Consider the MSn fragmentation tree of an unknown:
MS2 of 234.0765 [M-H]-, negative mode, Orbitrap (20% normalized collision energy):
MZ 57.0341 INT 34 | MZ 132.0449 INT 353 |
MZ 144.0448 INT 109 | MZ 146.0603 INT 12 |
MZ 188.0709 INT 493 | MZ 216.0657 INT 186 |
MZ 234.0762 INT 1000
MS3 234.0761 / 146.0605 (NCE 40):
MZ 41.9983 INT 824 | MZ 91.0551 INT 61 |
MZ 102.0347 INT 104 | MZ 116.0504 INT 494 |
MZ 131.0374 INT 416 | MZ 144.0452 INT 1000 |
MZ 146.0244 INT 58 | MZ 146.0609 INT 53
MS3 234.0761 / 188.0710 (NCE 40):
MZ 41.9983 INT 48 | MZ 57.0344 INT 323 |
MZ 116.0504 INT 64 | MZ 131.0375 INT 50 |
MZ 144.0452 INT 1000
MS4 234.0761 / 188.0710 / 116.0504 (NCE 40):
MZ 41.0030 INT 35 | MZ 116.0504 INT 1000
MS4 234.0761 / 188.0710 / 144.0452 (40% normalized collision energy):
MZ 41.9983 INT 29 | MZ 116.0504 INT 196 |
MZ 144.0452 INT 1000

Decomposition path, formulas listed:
C12H12NO4-, minus C3H4O3 gives C9H8NO-
C12H12NO4-, minus CH2O2 gives C11H10NO2-, minus C3H4O2 gives C8H6N-
C12H12NO4-, minus CH2O2 gives C11H10NO2-, minus C2H4O gives C9H6NO-
FORMULA: C12H13NO4
SMILES: CC(O)(CN1Cc2ccccc2C1=O)C(=O)O
